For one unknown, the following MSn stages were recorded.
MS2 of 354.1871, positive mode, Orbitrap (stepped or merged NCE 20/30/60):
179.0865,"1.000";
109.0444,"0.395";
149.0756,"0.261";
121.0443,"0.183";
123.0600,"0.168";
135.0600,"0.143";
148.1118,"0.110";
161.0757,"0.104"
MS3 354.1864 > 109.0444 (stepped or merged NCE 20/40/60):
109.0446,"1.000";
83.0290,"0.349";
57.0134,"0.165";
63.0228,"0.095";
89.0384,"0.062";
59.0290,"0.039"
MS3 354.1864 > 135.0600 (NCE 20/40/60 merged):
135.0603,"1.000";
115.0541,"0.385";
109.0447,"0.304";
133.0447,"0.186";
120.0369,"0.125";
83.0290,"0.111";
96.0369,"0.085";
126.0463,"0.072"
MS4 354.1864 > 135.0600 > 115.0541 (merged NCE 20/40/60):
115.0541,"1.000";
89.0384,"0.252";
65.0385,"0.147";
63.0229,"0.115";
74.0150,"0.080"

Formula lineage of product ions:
C22H25FNO2+ -(C15H19NO2)-> C7H6F+
C22H25FNO2+ -(C13H17NO2)-> C9H8F+ -(FH)-> C9H7+
- How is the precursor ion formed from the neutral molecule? [M+H-H2O]+
- Which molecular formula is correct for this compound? C22H26FNO3
- Putative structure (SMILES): Cc1cc(C)cc(C(O)CNC(=O)C2(c3ccc(F)cc3)CCOCC2)c1
- Name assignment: N-[2-(3,5-dimethylphenyl)-2-hydroxyethyl]-4-(4-fluorophenyl)oxane-4-carboxamide
